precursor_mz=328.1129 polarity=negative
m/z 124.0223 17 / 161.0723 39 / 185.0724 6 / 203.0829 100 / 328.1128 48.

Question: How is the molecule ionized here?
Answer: [M-H]-
Question: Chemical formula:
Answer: C17H19N3O2S
Question: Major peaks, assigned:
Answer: 203.0829 C11H11N2O2-; 185.0724 C11H9N2O-; 161.0723 C9H9N2O-; 124.0223 C6H6NS-
Question: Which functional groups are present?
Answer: amide, benzene ring, thiazole
Question: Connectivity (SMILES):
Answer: c1(NC(=O)c2cnc(C3CC3)s2)ccc(C)c(NC(C)=O)c1C
Question: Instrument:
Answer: Bruker timsTOF Pro 2
Question: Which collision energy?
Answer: 20/40/60 eV combined
Question: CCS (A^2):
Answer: 185.4
